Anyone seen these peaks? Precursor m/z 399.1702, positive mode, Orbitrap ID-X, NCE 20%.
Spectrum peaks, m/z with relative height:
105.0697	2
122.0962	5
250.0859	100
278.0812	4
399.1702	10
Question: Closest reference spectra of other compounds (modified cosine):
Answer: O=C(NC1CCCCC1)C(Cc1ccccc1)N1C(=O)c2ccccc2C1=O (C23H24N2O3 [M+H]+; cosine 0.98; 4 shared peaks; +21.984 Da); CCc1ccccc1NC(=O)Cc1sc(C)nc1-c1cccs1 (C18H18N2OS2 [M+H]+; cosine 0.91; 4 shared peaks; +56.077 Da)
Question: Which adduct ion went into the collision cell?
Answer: [M+H]+
Question: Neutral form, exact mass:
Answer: 398.1630
Question: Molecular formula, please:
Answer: C25H22N2O3
Question: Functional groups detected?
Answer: amide; imide; benzene ring
Question: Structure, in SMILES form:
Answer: O=C(NCCc1ccccc1)C(Cc1ccccc1)N1C(=O)c2ccccc2C1=O
